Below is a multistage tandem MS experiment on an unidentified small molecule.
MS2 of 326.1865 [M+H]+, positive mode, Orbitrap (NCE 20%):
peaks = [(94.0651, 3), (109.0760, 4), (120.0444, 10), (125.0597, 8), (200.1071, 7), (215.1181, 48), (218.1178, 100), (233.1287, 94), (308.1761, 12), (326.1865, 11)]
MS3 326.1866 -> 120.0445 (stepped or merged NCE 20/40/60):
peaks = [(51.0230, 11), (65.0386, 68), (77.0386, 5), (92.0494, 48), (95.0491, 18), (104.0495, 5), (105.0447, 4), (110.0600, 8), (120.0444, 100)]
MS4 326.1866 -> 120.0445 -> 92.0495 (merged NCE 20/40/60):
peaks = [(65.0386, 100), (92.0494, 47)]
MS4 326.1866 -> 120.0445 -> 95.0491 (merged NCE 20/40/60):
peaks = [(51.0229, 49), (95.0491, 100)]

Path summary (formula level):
C19H24N3O2+ -(C12H18N2O)-> C7H6NO+ -(CO)-> C6H6N+
- Chemical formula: C19H23N3O2
- Which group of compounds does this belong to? Benzenoids > Benzene and substituted derivatives > Anilides
- What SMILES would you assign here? Nc1ccccc1NC(=O)CCCCCC(=O)Nc1ccccc1
